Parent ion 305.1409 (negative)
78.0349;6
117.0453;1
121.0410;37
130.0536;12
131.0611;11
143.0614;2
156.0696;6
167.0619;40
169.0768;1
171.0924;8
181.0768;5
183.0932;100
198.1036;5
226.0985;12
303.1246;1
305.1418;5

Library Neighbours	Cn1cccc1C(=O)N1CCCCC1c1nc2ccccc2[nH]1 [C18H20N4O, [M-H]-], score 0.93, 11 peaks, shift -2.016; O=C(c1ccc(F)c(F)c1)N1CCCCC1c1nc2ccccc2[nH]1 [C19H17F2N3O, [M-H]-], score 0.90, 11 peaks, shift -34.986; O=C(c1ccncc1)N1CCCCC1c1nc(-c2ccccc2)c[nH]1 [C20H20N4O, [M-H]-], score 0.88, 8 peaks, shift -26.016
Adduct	[M-H]-
Candidate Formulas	C18H18N4O (+0.4 ppm), C8H16F2N10O (+1.7 ppm), C11H15FN10 (+5.4 ppm), C8H19FN10S (-5.6 ppm); 28 CHNOPSFCl formulas within 10 ppm
Formula	C18H18N4O
Fragments	183.0932 C12H11N2-, 167.0619 C11H7N2-, 121.0410 C6H5N2O-
Smiles	O=C(c1ccncc1)N1CCCCC1c1nc2ccccc2[nH]1
Name	2-[1-(pyridine-4-carbonyl)piperidin-2-yl]-1H-1,3-benzodiazole
Instrument	Bruker timsTOF Pro 2
Collision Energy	40 eV
Ccs	175.2
